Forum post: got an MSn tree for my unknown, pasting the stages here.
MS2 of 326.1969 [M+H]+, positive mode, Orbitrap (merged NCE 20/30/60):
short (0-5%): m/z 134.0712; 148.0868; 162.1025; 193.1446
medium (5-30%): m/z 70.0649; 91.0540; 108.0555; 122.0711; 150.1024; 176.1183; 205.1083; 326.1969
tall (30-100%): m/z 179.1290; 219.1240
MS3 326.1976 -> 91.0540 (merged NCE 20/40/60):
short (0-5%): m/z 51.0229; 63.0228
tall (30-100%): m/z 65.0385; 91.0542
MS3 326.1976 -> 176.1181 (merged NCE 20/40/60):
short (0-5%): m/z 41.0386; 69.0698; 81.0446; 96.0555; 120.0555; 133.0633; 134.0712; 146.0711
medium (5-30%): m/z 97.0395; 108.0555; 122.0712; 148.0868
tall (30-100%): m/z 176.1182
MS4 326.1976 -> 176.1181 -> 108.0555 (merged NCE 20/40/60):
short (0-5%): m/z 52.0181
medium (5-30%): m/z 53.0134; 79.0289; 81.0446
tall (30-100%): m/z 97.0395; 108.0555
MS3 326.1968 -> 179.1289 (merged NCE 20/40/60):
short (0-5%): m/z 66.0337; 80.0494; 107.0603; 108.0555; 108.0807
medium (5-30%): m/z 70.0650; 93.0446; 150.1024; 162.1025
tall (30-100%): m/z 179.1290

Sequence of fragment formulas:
C18H24N5O+ -(C11H17N5O)-> C7H7+
C18H24N5O+ -(C8H10N2O)-> C10H14N3+ -(C5H8)-> C5H6N3+
C18H24N5O+ -(C9H9NO)-> C9H15N4+
Question: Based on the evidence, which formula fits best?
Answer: C18H23N5O
Question: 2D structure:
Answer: O=C(NCc1ccccc1)NCC1CCN(c2ncccn2)CC1
